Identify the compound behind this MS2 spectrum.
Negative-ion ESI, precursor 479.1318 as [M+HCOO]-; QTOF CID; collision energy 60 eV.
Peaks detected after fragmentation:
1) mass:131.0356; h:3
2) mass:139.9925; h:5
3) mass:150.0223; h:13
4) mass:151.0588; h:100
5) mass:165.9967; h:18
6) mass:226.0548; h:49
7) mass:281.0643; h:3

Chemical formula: C21H26N2O4S2
Q: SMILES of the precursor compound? O=C(NCc1ccc(S(=O)(=O)N2CCOCC2)cc1)c1cc2c(s1)CCCCC2
